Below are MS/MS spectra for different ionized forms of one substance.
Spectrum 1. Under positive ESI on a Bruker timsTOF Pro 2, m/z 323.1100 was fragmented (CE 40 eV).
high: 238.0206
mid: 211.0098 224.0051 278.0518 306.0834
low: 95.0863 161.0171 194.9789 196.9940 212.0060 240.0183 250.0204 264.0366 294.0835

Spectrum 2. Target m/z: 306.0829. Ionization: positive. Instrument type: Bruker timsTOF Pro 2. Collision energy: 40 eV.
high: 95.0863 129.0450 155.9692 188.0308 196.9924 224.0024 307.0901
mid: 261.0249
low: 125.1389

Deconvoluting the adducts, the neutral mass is 322.1027 from 323.1100 as [M+H]+, 322.1022 from 306.0829 as [M+H-NH3]+.
formula: C15H19ClN4S
fragments: from the [M+H-NH3]+ precursor, 261.0249 C13H10ClN2S+, 196.9924 C8H6ClN2S+, 129.0450 C8H5N2+, 95.0863 C7H11+
smiles: CC(N)C1CCCN(c2ccc(-c3ccc(Cl)s3)nn2)C1
